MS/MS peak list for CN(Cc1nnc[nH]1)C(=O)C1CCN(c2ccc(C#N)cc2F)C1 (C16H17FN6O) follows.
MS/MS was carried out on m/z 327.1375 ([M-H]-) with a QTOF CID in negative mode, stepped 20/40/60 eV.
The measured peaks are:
strong: 135.036 [C7H4FN2-]	191.094 [C9H11N4O-]	327.137 [C16H16FN6O-]
medium: 98.062 [C5H8NO-]	111.068 [C4H7N4-]	115.030 [C7H3N2-]	195.056 [C12H7N2O-]	226.098 [C13H12N3O-]	246.105 [C13H13FN3O-]	307.132 [C16H15N6O-]
weak: 110.061 [C6H8NO-]	172.052	208.088 [C13H10N3-]	215.063 [C12H8FN2O-]
